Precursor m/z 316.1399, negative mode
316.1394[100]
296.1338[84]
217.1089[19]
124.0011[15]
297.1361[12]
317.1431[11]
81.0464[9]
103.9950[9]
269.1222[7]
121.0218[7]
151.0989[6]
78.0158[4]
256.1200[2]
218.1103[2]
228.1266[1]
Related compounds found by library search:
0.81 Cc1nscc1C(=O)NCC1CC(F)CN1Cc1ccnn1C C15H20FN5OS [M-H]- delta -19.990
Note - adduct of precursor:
[M-H]-
What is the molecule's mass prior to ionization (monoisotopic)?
317.1463
Which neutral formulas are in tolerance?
C15H22ClF2N3 (+0.5 ppm), C11H23F3N3O2P (-2.6 ppm), C13H18F3N5O (+2.6 ppm), C10H19N7O5 (+7.6 ppm), C13H24ClN5S (+9.7 ppm); 31 CHNOPSFCl formulas within 10 ppm
Neutral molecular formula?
C13H18F3N5O
Write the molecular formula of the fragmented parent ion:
C13H17F3N5O-
Neutral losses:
FH (hydrogen fluoride) to 296.1338
Rings/DBs:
6
Compound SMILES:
O=C(NCC(F)(F)F)N1CCCC(c2nncn2C2CC2)C1
Which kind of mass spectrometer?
Bruker timsTOF Pro 2
CE:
20 eV
CCS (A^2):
165.7
